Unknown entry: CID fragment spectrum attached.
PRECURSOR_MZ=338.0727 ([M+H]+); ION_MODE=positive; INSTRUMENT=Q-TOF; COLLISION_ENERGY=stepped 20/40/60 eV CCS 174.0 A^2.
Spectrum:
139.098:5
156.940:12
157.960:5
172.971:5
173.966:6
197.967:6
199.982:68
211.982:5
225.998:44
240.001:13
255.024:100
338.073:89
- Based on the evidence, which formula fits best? C12H16BrN7
- SMILES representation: Cc1nc(CN2CCN(c3ncc(Br)cn3)CC2)n[nH]1
